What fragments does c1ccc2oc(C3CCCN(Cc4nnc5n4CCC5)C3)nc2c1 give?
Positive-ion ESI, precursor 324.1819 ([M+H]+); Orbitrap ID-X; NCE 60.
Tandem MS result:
strong (>30%): 146.060 [C9H8NO+] 172.076 [C11H10NO+] 215.118 [C13H15N2O+]
medium (5-30%): 70.065 [C4H8N+] 96.081 [C6H10N+] 110.071 [C5H8N3+] 186.091 [C12H12NO+]
